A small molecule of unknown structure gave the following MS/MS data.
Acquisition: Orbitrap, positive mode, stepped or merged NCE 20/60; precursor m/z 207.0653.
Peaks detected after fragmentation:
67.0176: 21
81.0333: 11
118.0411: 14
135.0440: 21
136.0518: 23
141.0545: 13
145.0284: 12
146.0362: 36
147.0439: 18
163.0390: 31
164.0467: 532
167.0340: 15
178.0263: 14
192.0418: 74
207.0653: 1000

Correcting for [M+H]+, the parent compound comes out at 207.0653 - 1.0073 = 206.0580 Da.
4 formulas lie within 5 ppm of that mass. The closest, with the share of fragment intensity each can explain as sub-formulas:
C11H10O4 +0.6 ppm, 100%
C9H12F2OS +1.6 ppm, 82%
C6H11ClN4O2 +4.7 ppm, 4%
C8H11FO5 -5.0 ppm, 5%
C9H12F2OS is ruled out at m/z 146.0362, a fragment that C11H10O4 explains as C9H6O2+.
Final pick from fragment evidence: C11H10O4, at +0.6 ppm, RDBE 7.
Fragments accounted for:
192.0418 C10H8O4+, loss of a methyl radical (CH3)
164.0467 C9H8O3+, loss of C2H3O
163.0390 C9H7O3+, loss of C2H4O
146.0362 C9H6O2+, loss of C2H5O2
Give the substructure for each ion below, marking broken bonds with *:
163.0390 *c1cc(O)c2c(=O)cc(*)oc2c1
Compound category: Organoheterocyclic compounds > Benzopyrans
What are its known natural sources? Syzygium aromaticum, Harrisonia perforata and others
What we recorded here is Eugenin, with formula C11H10O4 and SMILES COc1cc(O)c2c(=O)cc(C)oc2c1.
